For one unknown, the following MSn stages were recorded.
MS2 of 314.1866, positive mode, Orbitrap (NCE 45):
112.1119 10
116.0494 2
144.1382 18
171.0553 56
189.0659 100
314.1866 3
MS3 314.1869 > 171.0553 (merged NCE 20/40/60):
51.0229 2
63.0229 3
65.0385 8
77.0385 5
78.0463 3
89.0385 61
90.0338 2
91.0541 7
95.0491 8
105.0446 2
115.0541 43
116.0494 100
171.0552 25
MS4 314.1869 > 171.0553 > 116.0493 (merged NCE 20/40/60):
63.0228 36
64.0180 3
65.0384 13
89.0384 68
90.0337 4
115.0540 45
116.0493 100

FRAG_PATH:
C18H24N3O2+ -(C8H17NO)-> C10H7N2O+ -(C2HNO)-> C8H6N+
Which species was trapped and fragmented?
[M+H]+
Formula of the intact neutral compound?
C18H23N3O2
Translate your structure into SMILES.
c1ccccc1-c1cc(C(=O)N2CCC(CCOC)CC2)[nH]n1
Name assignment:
4-(2-METHOXYETHYL)-1-(3-PHENYL-1H-PYRAZOLE-5-CARBONYL)PIPERIDINE
